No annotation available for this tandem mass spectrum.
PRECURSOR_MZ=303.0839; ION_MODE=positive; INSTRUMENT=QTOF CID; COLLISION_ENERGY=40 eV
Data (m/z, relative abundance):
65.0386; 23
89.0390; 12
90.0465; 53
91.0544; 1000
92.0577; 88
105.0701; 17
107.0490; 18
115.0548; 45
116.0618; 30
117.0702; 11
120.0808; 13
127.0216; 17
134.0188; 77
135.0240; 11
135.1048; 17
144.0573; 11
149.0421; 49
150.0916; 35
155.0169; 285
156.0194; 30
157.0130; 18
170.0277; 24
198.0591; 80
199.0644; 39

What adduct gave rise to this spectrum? [M+H]+. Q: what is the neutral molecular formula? C12H18N2O3S2. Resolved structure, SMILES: CC(SCc1cccc(S(=O)(=O)N(C)C)c1)C(N)=O. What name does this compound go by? 2-({[3-(dimethylsulfamoyl)phenyl]methyl}sulfanyl)propanamide.
